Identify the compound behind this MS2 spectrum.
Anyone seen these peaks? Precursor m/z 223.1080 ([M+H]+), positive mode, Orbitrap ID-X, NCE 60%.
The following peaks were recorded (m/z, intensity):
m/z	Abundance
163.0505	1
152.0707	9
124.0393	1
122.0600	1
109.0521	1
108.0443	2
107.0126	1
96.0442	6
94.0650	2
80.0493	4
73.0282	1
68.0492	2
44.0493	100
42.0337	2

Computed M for [M+H]+: 223.1080 - 1.0073 = 222.1007
Candidates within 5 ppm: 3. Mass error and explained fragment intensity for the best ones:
C11H14N2O3 +1.3 ppm, 100%
C9H16F2N2S +2.2 ppm, 83%
C8H15FN2O4 -3.9 ppm, 79%
C11H14N2O3 explains m/z 152.0707 as C8H10NO2+, a fragment for which C9H16F2N2S has no subformula.
The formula C11H14N2O3 best accounts for the observed fragments, at +1.3 ppm and RDBE 6.
What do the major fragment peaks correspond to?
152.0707 C8H10NO2+, loss of C3H5NO
96.0442 C5H6NO+, loss of C6H9NO2
80.0493 C5H6N+, loss of C6H9NO3
44.0493 C2H6N+, loss of C9H9NO3
Substructure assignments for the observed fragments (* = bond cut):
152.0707 *Nc1ccc2c(c1)OCCO2
Our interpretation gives N-(2,3-dihydro-1,4-benzodioxin-6-yl)-2-(methylamino)acetamide (C11H14N2O3): CNCC(=O)Nc1ccc2c(c1)OCCO2
